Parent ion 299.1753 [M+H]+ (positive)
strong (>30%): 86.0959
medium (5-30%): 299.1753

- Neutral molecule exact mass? 298.1681
- Determine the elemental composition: C18H22N2O2
- What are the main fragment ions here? 86.0959 C5H12N+
- Motif-indicating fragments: 86.0959 = leucine/isoleucine immonium
- Predicted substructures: amide, primary amine, benzene ring
- Structure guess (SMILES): CC(C)CC(N)C(=O)Nc1ccc(Oc2ccccc2)cc1
- Instrument: Orbitrap ID-X
- CE: NCE 15
